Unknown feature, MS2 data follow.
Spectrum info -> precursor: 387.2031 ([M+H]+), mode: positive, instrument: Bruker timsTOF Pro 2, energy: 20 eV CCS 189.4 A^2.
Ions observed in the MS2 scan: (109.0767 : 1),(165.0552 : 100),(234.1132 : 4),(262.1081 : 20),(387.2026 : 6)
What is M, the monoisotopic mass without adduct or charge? 386.1954. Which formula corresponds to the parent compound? C20H26N4O4. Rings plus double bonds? 10. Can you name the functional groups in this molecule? amide; methoxy; benzene ring; pyrrolidine; pyrazole. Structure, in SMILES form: COc1ccc(C(=O)N2CCCC2C(=O)NCc2cc(C)nn2C)c(OC)c1.
